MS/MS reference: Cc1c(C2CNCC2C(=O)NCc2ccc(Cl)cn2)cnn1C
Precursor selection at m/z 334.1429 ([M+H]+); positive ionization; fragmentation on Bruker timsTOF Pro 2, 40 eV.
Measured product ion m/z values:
163.087:587 150.103:605 143.038:232 138.104:457 135.093:240 126.011:432 123.092:202 109.077:999
Ion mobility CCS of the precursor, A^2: 186.3
